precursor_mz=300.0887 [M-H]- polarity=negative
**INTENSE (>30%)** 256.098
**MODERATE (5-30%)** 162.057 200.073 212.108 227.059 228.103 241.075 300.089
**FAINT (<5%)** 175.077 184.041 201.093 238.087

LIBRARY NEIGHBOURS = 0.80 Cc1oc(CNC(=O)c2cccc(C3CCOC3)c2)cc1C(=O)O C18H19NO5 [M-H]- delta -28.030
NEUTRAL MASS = 301.0950
FORMULA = C16H15NO5
RDBE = 10
SMILES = Cc1oc(CNC(=O)c2ccc3c(c2)CCO3)cc1C(=O)O
INSTRUMENT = Bruker timsTOF Pro 2
COLLISION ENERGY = 20 eV
CCS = 184.7
